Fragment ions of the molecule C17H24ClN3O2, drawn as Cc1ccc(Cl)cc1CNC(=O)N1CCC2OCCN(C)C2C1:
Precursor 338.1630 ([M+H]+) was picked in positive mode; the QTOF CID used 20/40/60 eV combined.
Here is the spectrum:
mass,intensity,annotation
82.066,0.102,C5H8N+
126.092,0.327,C7H12NO+
138.092,0.174,C8H12NO+
139.031,0.254,C8H8Cl+
157.134,0.275,C8H17N2O+
183.113,0.774,C9H15N2O2+
338.164,1.000,C17H25ClN3O2+
CCS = 177.6
